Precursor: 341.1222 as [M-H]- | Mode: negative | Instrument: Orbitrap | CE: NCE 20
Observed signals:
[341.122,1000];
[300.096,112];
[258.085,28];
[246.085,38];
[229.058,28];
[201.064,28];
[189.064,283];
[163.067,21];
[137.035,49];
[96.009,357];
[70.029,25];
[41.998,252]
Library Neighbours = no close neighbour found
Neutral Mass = 342.1304
Formula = C15H17F3N4O2
Precursor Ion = C15H16F3N4O2-
Fragments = 300.096 C13H13F3N3O2-, 189.064 C8H8F3N2-, 137.035 C6H5N2O2-, 41.998 CNO-
Groups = amide; pyrazole; trifluoromethyl
Smiles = Cc1cc(CNC(=O)Cn2nc(C(F)(F)F)c3c2CCCC3)on1
Name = N-[(3-methyl-1,2-oxazol-5-yl)methyl]-2-[3-(trifluoromethyl)-4,5,6,7-tetrahydro-1H-indazol-1-yl]acetamide
